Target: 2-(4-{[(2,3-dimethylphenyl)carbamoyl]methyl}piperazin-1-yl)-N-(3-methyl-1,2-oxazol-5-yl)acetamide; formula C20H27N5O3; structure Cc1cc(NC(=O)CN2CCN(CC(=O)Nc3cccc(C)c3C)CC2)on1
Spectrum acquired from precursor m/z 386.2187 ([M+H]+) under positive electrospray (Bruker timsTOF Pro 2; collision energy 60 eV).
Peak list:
tall (above 30% of base peak): 98.085 111.092
medium (5-30%): 82.029 82.066 83.062 96.068 97.076 134.097 160.077
short (below 5%): 70.065 84.081 105.071
CCS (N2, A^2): 204.5
